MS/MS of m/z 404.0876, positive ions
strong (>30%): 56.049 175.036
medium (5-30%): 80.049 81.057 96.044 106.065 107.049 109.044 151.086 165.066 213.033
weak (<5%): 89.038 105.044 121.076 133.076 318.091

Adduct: [M+H]+
Candidate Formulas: C12H23FN3O5PS2 (+0.6 ppm), C16H16F3N3O4S (-2.6 ppm), C16H22ClN3O3S2 (+3.0 ppm), C8H18ClF4N7O3S (-3.3 ppm), C19H18ClF4NS (+4.6 ppm); 97 CHNOPSFCl formulas within 5 ppm
Formula: C16H16F3N3O4S
Precursor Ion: C16H17F3N3O4S+
Smiles: O=C1NCCCn2cc(S(=O)(=O)NCc3ccc(OC(F)(F)F)cc3)cc21
Name: 1-OXO-N-{[4-(TRIFLUOROMETHOXY)PHENYL]METHYL}-1H,2H,3H,4H,5H-PYRROLO[1,2-A][1,4]DIAZEPINE-8-SULFONAMIDE
Instrument: Orbitrap ID-X
Collision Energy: NCE 60
